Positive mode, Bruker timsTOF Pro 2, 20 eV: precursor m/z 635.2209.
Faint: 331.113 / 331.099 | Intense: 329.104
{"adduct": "[2M+Na]+", "neutral_mass": "306.1150", "formula": "C14H18N4O2S", "fragments": "329.104 C14H18N4NaO2S+", "rdbe": "8"}
